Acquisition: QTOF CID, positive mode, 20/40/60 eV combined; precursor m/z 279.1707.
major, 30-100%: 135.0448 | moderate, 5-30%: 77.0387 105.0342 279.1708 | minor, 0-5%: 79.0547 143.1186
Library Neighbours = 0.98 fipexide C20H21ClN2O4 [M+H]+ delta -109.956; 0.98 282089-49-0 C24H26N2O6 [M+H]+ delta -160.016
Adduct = [M+H]+
Formula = C15H22N2O3
Smiles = COCCN1CCN(Cc2ccc3c(c2)OCO3)CC1
